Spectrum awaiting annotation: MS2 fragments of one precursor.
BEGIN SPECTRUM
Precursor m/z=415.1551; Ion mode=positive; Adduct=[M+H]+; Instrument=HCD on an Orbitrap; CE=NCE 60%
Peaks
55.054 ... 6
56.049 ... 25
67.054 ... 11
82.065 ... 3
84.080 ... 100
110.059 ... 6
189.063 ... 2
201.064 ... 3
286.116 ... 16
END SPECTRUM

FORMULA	C19H19F5N4O
SMILES	CN(c1ncccc1C(F)(F)F)C1CCCN(C(=O)Nc2c(F)cccc2F)C1
